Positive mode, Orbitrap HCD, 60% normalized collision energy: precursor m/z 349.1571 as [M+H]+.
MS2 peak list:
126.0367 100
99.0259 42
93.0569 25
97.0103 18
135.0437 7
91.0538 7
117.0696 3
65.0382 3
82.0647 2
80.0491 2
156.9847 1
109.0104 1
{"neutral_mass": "348.1508", "fragments": "126.0367 C6H8NS+; 117.0696 C9H9+; 99.0259 C5H7S+; 97.0103 C5H5S+; 91.0538 C7H7+", "diagnostic_ions": "91.0538 = benzyl/tropylium", "formula": "C18H24N2O3S", "rdbe": "8", "smiles": "c1ccccc1CCCNC(=O)NCC(OCCO)c1cccs1"}
